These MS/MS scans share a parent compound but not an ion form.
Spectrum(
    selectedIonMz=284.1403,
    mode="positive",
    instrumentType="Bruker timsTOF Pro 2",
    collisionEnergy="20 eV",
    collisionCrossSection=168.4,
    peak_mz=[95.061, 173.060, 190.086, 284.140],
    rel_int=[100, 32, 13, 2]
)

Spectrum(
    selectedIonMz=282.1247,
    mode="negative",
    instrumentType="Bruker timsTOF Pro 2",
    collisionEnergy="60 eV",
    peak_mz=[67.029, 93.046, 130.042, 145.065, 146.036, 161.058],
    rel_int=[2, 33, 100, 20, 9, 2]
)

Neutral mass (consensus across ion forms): 283.1330 from 284.1403 as [M+H]+, 283.1320 from 282.1247 as [M-H]-
1. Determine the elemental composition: C16H17N3O2
2. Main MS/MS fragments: from the [M-H]- precursor, 145.065 C10H9O-; 93.046 C5H5N2-
3. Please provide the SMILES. CCc1ccc2occ(C(=O)NC(C)c3cc[nH]n3)c2c1
4. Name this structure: 5-ethyl-N-[1-(1H-pyrazol-3-yl)ethyl]-1-benzofuran-3-carboxamide
